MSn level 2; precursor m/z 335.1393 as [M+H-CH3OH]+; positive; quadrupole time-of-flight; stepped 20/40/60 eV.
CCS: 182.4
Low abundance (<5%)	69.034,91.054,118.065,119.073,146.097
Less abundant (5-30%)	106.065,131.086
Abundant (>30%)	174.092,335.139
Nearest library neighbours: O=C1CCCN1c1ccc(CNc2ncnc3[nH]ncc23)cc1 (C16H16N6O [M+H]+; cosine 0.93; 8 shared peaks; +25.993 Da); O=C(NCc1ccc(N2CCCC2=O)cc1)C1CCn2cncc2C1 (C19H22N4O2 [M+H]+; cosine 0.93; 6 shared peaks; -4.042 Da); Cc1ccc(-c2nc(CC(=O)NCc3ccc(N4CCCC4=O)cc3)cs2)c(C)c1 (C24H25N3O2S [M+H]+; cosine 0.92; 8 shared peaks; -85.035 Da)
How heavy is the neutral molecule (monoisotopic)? 366.1580
Candidate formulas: C21H22N2O4 (+0.8 ppm), C22H18N6 (-2.9 ppm), C16H23ClN6O2 (+3.1 ppm), C11H20F6N6O (-5.6 ppm), C14H22ClF3N6 (+9.8 ppm); 81 CHNOPSFCl formulas within 10 ppm
Elemental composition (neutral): C21H22N2O4
Give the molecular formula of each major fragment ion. 174.092 C11H12NO+; 131.086 C10H11+; 119.073 C8H9N+; 106.065 C7H8N+
What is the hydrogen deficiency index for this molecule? 12
In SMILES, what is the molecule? O(C)C(=O)c1c(C)cccc1NC(=O)Cc1ccc(N2CCCC2=O)cc1
